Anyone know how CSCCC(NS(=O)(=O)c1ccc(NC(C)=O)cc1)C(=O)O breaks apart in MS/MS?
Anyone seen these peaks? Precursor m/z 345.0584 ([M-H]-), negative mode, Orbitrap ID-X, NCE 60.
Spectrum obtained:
strong (>30%): 134.060
medium (5-30%): 92.050 213.032 149.071 198.022 150.055 77.965
weak (<5%): 41.003 [C2HO-] 63.962 106.053
